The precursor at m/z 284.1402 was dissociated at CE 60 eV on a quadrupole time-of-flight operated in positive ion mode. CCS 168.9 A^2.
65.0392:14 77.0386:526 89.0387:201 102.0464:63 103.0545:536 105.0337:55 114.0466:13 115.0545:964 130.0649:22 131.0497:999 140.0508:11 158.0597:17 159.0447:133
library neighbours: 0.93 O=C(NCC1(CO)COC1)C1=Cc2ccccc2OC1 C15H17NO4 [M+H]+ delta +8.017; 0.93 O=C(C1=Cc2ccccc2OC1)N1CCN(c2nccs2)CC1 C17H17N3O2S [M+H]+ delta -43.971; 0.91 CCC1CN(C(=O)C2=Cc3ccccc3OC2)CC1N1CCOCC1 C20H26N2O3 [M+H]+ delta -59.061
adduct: [M+H]+
candidate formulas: C10H23Cl2N5 (-0.5 ppm), C13H18FN3O3 (-1.0 ppm), C7H19FN7O2P (+2.6 ppm), C16H17N3O2 (+3.0 ppm), C11H18ClN7 (+6.0 ppm); 20 CHNOPSFCl formulas within 10 ppm
formula: C16H17N3O2
smiles: C1(C(=O)NC(C)Cn2cccn2)=Cc2ccccc2OC1
